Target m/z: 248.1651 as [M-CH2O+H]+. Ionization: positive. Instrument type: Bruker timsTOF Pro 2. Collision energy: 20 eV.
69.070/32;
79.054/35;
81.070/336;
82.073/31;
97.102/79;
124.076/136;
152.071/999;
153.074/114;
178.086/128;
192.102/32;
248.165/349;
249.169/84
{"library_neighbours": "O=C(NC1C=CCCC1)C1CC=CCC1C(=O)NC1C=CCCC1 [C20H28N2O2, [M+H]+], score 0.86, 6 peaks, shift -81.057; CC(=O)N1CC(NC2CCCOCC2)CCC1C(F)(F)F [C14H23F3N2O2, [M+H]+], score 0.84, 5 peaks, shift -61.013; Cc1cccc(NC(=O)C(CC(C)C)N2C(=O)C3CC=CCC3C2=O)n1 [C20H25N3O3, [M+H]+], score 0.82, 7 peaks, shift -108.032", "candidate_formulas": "C16H23NO3 (+2.1 ppm), C10H24N5O2P (+5.9 ppm), C9H20FN7O2 (+7.7 ppm); 8 CHNOPSFCl formulas within 10 ppm", "formula": "C16H23NO3", "fragments": "152.071 C8H10NO2+, 124.076 C7H10NO+, 81.070 C6H9+", "groups": "amide; alcohol; benzene ring", "smiles": "c1cccc(CC(CO)NC(=O)C2(C)CCCOC2)c1"}
